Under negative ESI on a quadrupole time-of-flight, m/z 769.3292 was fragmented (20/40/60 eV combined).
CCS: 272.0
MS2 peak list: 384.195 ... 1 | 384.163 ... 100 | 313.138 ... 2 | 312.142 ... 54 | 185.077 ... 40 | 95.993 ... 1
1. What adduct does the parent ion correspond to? [2M-H]-
2. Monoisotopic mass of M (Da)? 385.1689
3. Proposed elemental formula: C22H24FNO4
4. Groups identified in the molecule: carboxylic acid; amide; benzene ring; aryl fluoride
5. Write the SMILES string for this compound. Cc1ccc(-c2ccc(C(=O)N(CCC(=O)O)C3CCOCC3)c(F)c2)cc1
6. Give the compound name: 3-(1-{3-fluoro-4'-methyl-[1,1'-biphenyl]-4-yl}-N-(oxan-4-yl)formamido)propanoic acid
